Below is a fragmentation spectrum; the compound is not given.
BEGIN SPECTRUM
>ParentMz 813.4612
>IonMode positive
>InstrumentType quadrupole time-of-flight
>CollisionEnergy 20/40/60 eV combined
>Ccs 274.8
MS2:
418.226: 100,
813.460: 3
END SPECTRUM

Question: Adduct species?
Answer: [2M+Na]+
Question: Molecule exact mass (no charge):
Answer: 395.2355
Question: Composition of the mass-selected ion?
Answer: C38H66N10NaO4S2+
Question: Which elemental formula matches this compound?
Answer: C19H33N5O2S
Question: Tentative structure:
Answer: CC(C)(C)C(=O)NCC1CCCN(CC(=O)Nc2nnc(C(C)(C)C)s2)C1
